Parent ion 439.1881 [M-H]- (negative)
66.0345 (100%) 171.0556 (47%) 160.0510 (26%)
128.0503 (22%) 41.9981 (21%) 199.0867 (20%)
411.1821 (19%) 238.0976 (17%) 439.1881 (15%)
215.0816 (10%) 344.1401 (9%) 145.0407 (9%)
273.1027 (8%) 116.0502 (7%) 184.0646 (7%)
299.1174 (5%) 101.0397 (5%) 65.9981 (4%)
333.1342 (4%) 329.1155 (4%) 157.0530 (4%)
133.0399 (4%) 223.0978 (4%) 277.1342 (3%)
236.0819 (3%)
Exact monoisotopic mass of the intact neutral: 440.1961
Candidate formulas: C17H28N8O4S (-0.1 ppm), C25H24N6O2 (-1.6 ppm), C33H25F (+3.1 ppm), C16H32F4N2O5S (-3.2 ppm); 87 CHNOPSFCl formulas within 5 ppm
Formula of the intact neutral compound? C25H24N6O2
Exercise: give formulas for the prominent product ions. 171.0556 C10H7N2O-; 160.0510 C8H6N3O-; 128.0503 C9H6N-; 66.0345 C4H4N-; 41.9981 CNO-
Structure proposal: COc1ccc2[nH]cc(CCNC(=O)c3nnn(Cc4ccccc4)c3-n3cccc3)c2c1
MS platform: Orbitrap ID-X
Collision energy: NCE 20/30/60 merged
